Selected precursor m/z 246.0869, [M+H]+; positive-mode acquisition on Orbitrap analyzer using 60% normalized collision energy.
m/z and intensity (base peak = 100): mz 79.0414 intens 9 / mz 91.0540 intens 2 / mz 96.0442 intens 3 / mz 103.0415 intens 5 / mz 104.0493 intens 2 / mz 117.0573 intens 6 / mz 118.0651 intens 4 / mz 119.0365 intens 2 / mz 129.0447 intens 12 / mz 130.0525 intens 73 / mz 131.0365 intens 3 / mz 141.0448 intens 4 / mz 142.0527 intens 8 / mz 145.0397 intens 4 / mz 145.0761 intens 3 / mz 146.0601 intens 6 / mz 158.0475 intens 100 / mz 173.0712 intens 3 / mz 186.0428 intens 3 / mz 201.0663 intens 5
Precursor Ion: C12H12N3O3+
Fragments: 201.0663 C11H9N2O2+, 158.0475 C9H6N2O+, 142.0527 C9H6N2+, 141.0448 C9H5N2+, 79.0414 C5H5N+
Formula: C12H11N3O3
Rdbe: 9
Smiles: c1(-c2nc(C(N)=O)cc(OC)c2O)ccccn1
Name: Dipyrimicin B
